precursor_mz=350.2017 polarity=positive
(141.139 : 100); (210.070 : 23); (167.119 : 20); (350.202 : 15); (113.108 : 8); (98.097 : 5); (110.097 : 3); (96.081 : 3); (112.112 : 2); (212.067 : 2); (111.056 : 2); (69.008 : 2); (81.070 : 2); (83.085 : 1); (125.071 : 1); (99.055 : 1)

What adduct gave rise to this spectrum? [M+H]+. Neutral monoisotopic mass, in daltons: 349.1936. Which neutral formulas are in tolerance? C11H26F3N5O4 (+2.1 ppm), C17H27N5OS (+2.3 ppm), C18H28N3O2P (+7.2 ppm); 28 CHNOPSFCl formulas within 10 ppm. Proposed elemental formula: C17H27N5OS. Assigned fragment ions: 210.070 C9H12N3OS+; 167.119 C9H15N2O+; 141.139 C8H17N2+; 113.108 C6H13N2+; 110.097 C7H12N+; 98.097 C6H12N+; 96.081 C6H10N+. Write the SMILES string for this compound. CN1C2CCC1CN(C(=O)Nc1nnc(CC3CCCC3)s1)CC2. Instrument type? Bruker timsTOF Pro 2. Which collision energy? 20/40/60 eV combined. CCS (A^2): 187.4.
